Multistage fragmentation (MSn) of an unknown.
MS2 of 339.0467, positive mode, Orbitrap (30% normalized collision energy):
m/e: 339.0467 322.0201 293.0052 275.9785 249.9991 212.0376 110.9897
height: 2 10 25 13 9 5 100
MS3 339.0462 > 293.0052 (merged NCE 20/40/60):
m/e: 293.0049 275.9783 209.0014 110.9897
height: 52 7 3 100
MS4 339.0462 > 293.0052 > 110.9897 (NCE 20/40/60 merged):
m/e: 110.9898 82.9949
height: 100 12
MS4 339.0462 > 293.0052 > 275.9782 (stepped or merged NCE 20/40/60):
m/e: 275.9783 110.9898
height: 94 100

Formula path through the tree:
C14H15N2O4S2+ -(C2H6O)-> C12H9N2O3S2+ -(C7H6N2O2S)-> C5H3OS+
C14H15N2O4S2+ -(C2H6O)-> C12H9N2O3S2+ -(H3N)-> C12H6NO3S2+
1. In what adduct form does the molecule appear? [M+H]+
2. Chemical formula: C14H14N2O4S2
3. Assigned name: ethyl 5-(aminocarbonyl)-4-methyl-2-[(2-thienylcarbonyl)amino]-3-thiophenecarboxylate
4. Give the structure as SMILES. CCOC(=O)c1c(NC(=O)c2cccs2)sc(C(N)=O)c1C
